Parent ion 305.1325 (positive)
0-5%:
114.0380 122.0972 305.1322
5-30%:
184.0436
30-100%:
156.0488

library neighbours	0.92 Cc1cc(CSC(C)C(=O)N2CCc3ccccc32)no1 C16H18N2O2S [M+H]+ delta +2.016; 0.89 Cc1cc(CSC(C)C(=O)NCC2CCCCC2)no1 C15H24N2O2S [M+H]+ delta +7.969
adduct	[M+H]+
formula	C16H20N2O2S
precursor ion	C16H21N2O2S+
fragments	184.0436 C8H10NO2S+, 156.0488 C7H10NOS+
smiles	CCN(C(=O)C(C)SCc1cc(C)on1)c1ccccc1
instrument	Bruker timsTOF Pro 2
collision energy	20 eV
ccs	169.0
